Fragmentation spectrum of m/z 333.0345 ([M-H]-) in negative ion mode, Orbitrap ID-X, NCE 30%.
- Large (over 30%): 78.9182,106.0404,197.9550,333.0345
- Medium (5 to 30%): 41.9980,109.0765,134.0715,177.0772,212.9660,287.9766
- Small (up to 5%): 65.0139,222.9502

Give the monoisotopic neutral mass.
334.0429
Which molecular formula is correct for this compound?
C14H15BrN4O
Groups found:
amide, benzene ring, pyrazole, aryl bromide
What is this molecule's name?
3-bromo-N'-[(1-ethyl-5-methyl-1H-pyrazol-4-yl)methylene]benzohydrazide
Write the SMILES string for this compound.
CCn1ncc(C=NNC(=O)c2cccc(Br)c2)c1C
